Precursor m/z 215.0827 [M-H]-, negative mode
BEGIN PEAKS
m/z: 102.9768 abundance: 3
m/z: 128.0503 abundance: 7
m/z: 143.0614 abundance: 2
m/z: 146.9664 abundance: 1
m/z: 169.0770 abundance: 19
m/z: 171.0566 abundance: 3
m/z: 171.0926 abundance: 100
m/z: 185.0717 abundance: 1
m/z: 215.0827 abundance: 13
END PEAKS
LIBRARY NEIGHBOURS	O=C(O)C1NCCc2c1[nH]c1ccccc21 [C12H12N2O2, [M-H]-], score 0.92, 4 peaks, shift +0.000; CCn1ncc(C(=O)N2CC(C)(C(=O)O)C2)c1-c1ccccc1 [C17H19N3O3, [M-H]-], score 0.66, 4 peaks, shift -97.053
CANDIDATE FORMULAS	C12H12N2O2 (+0.5 ppm), C9H16ClF3 (+3.3 ppm), C7H15F3N2S (-3.8 ppm), C7H13ClN6 (+4.4 ppm), C9H13FN2O3 (-4.8 ppm)
FORMULA	C12H12N2O2
FRAGMENTS	171.0926 C11H11N2-; 169.0770 C11H9N2-; 128.0503 C9H6N-
SMILES	CN(C)c1cc(C(=O)O)c2ccccc2n1
INSTRUMENT	Orbitrap ID-X
COLLISION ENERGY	NCE 20
